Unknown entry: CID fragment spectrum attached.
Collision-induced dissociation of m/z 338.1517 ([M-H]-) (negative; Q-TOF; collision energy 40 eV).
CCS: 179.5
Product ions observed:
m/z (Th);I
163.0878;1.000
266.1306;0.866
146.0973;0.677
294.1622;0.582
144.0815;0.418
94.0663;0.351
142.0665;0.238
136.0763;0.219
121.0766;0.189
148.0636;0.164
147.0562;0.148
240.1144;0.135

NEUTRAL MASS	339.1583
PRECURSOR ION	C19H20N3O3-
FRAGMENTS	266.1306 C16H16N3O-, 163.0878 C9H11N2O-, 146.0973 C10H12N-
FORMULA	C19H21N3O3
RDBE	11
GROUPS	carboxylic acid, amide, benzene ring, pyrazole
SMILES	Cn1cc(C2CC2C(=O)N2CCC(CC(=O)O)c3ccccc32)cn1
